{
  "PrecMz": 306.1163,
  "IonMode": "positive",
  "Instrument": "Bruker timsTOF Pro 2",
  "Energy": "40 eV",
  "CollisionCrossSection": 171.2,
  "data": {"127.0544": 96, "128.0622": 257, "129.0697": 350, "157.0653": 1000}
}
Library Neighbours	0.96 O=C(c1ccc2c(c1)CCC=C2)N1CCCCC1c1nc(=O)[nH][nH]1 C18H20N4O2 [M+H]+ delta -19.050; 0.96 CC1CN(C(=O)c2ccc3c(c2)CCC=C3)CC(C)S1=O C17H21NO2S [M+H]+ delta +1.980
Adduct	[M+H]+
Candidate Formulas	C16H19NO3S (+1.5 ppm), C11H20ClN5OS (+4.3 ppm), C9H13F6N5 (+4.9 ppm); 38 CHNOPSFCl formulas within 10 ppm
Formula	C16H19NO3S
Fragments	157.0653 C11H9O+, 129.0697 C10H9+, 128.0622 C10H8+, 127.0544 C10H7+
Rdbe	8
Smiles	CS(=O)(=O)C1CCN(C(=O)c2ccc3c(c2)CCC=C3)C1
Name	1-(7,8-dihydronaphthalene-2-carbonyl)-3-methanesulfonylpyrrolidine
